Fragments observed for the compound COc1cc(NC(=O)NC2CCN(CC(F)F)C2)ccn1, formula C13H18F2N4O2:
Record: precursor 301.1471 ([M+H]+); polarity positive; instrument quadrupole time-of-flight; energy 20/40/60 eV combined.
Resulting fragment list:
Abundant (>30%): m/z 151.051 151.105 134.078
Less abundant (5-30%): m/z 119.025 301.148 125.072 92.031 136.027 177.085
Low abundance (<5%): m/z 93.045 108.032 91.029 132.062
